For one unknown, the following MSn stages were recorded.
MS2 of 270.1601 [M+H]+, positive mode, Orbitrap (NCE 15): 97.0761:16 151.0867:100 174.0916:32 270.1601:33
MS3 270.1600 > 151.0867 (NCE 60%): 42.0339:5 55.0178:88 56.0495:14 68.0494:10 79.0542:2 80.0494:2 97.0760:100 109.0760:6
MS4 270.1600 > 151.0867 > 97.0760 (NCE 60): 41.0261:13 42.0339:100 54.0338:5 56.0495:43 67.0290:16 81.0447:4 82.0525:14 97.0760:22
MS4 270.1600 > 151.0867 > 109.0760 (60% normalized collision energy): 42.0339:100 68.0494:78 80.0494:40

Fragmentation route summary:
C16H20N3O+ -(C8H9N)-> C8H11N2O+ -(C3H2O)-> C5H9N2+
C16H20N3O+ -(C8H9N)-> C8H11N2O+ -(C2H2O)-> C6H9N2+
FORMULA	C16H19N3O
SMILES	Cc1cc(C)n(CCC(=O)N2CCc3ccccc32)n1
